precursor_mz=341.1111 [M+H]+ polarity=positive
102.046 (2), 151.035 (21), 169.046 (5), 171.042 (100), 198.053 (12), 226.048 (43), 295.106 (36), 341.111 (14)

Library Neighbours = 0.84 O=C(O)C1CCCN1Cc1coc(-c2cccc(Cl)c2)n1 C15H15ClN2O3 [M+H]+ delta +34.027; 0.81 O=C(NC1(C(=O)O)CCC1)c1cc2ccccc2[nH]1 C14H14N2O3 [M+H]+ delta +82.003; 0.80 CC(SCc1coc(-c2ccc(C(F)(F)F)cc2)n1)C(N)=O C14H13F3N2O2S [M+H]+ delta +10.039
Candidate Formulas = C16H15F3N2O3 (+1.0 ppm), C14H17F5N2S (+1.7 ppm), C20H18FO2P (+2.9 ppm), C13H22ClFN2O3S (+4.3 ppm); 45 CHNOPSFCl formulas within 5 ppm
Formula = C16H15F3N2O3
Precursor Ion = C16H16F3N2O3+
Fragments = 295.106 C15H14F3N2O+; 226.048 C11H7F3NO+; 198.053 C10H7F3N+
Smiles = O=C(O)C1CCCN1Cc1coc(-c2ccccc2C(F)(F)F)n1
Instrument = Orbitrap ID-X
Collision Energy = merged NCE 20/30/60
